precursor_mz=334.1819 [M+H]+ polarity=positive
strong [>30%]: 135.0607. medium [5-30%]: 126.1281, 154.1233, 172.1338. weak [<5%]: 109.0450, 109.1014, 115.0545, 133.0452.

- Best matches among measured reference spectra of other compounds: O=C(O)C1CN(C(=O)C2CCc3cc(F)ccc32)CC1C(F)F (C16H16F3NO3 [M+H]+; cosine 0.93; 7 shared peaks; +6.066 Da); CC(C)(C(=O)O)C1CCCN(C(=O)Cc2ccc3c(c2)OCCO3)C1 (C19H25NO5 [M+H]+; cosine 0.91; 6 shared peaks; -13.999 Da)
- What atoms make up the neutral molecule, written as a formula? C19H24FNO3
- Precursor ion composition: C19H25FNO3+
- Main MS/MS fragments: 172.1338 C9H18NO2+, 154.1233 C9H16NO+, 135.0607 C9H8F+, 126.1281 C8H16N+, 115.0545 C9H7+
- Telltale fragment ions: 109.0450 = fluorobenzyl
- Rings/DBs: 8
- Any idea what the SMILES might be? CC(C)(C(=O)O)C1CCCN(C(=O)C2CCc3cc(F)ccc32)C1
- Which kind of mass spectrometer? Bruker timsTOF Pro 2
- Collision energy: 40 eV
- Collision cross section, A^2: 178.2
